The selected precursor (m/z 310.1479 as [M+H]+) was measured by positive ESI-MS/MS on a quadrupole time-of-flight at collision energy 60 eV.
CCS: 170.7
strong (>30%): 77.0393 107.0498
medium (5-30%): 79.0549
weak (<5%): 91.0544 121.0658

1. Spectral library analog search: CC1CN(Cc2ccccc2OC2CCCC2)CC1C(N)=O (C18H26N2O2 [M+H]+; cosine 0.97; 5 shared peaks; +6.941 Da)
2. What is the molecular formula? C16H23NO3S
3. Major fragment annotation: 107.0498 C7H7O+, 79.0549 C6H7+, 77.0393 C6H5+
4. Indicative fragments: 77.0393 = phenyl
5. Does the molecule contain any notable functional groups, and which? sulfone, tertiary amine, benzene ring
6. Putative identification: 4-{[2-(cyclopentyloxy)phenyl]methyl}-1lambda6-thiomorpholine-1,1-dione
7. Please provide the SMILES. O=S1(=O)CCN(Cc2ccccc2OC2CCCC2)CC1
